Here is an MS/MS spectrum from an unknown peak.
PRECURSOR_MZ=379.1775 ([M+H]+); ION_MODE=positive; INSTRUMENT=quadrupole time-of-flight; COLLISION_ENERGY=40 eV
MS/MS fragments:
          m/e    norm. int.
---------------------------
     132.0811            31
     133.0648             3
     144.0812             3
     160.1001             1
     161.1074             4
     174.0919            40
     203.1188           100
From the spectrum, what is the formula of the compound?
C21H22N4O3
Assigned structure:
COc1ccccc1-c1nnc(CN2CCc3c(cccc3NC(C)=O)C2)o1
